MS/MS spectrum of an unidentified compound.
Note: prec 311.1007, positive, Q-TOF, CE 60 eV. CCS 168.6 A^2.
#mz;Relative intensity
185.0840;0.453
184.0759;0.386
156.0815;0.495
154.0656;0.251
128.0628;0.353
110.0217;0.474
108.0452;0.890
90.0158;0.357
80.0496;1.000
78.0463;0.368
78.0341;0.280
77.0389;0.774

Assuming [M+H]+, subtracting the adduct gives 311.1007 - 1.0073 = 310.0934 Da for the neutral.
59 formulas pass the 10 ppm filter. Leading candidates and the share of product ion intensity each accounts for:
C8H13F3N8S -0.6 ppm, 100%
C10H11FN8O3 -1.3 ppm, 100%
C15H13F3N2O2 +1.6 ppm, 100%
C13H10N8O2 +2.4 ppm, 100%
No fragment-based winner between C15H13F3N2O2 and C13H10N8O2; C15H13F3N2O2 is assigned (+1.6 ppm, RDBE 9).
Main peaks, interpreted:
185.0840 C12H11NO+, loss of C3H3F3NO
184.0759 C12H10NO+, loss of C3H4F3NO
110.0217 C3H3F3N+, loss of C12H11NO2
80.0496 C5H6N+, loss of C10H8F3NO2
77.0389 C6H5+, loss of C9H9F3N2O2; phenyl
Annotation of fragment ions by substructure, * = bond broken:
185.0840 *Cc1ccc(Oc2ccccc2)nc1
184.0759 *Cc1ccc(Oc2ccccc2)nc1
80.0496 *c1ccc(*)nc1
77.0389 *c1ccccc1
On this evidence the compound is 3,3,3-trifluoro-N-[(6-phenoxypyridin-3-yl)methyl]propanamide (C15H13F3N2O2), SMILES O=C(CC(F)(F)F)NCc1ccc(Oc2ccccc2)nc1.
